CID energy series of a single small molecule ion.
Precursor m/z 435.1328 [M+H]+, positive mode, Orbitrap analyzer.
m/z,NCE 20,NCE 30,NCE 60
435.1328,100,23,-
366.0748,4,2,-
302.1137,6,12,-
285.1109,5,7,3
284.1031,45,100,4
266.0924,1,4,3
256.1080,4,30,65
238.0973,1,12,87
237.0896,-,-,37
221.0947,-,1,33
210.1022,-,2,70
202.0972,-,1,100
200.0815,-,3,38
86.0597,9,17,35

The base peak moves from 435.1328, C19H23N4O6S+, at the lowest energy to 202.0972, C11H12N3O+, at the highest.
fragments	284.1031 C15H14N3O3+, 256.1080 C14H14N3O2+, 238.0973 C14H12N3O+, 210.1022 C13H12N3+, 202.0972 C11H12N3O+, 200.0815 C11H10N3O+, 86.0597 C4H8NO+
formula	C19H22N4O6S
name	3-[4-METHOXY-3-(MORPHOLINE-4-SULFONYL)PHENYL]-2-METHYL-4H,5H,6H,7H,8H-PYRAZOLO[1,5-A][1,3]DIAZEPINE-5,8-DIONE
smiles	COc1ccc(-c2c(C)nn3c2NC(=O)CCC3=O)cc1S(=O)(=O)N1CCOCC1
